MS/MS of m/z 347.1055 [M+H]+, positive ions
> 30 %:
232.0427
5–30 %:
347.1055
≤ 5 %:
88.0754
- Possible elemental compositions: C18H11FN6O (+1.1 ppm), C17H18N2O4S (-1.5 ppm), C10H15FN8O3S (+3.0 ppm); 49 CHNOPSFCl formulas within 5 ppm
- State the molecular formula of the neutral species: C17H18N2O4S
- Assign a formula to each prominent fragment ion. 232.0427 C12H10NO2S+
- Calc. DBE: 10
- Report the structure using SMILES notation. CC(C(=O)N1CCOCC1)N1c2cccc3cccc(c23)S1(=O)=O
- Instrument: Orbitrap ID-X
- Energy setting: NCE 20%
